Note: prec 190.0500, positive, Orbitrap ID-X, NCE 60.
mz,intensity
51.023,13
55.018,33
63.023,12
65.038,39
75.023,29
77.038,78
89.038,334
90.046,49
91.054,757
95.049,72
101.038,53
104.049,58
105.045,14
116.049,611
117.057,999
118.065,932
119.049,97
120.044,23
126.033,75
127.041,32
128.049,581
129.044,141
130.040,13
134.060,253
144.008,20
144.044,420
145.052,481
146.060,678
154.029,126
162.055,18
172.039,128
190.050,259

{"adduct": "[M+H]+", "formula": "C10H7NO3", "smiles": "O=C(O)c1ccc(O)c2ncccc12"}
